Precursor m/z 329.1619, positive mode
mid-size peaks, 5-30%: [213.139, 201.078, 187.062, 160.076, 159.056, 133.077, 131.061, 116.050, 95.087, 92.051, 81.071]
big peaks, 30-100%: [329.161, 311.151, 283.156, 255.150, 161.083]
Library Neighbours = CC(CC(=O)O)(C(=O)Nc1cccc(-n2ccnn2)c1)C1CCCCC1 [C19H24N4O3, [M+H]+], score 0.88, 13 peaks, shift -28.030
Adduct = [M+H]+
Formula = C17H20N4O3
Groups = carboxylic acid, amide, benzene ring
Smiles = O=C(CC1(C(=O)O)CCCCC1)Nc1cccc(-n2ccnn2)c1
Instrument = Bruker timsTOF Pro 2
Collision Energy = stepped 20/40/60 eV
Ccs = 188.5
